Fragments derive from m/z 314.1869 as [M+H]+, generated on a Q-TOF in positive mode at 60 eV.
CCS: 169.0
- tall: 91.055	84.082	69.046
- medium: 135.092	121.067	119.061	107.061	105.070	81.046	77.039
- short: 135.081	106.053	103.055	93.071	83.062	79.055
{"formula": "C18H23N3O2", "smiles": "COc1ccccc1CCC(=O)N1CCCCC1c1ncc[nH]1"}
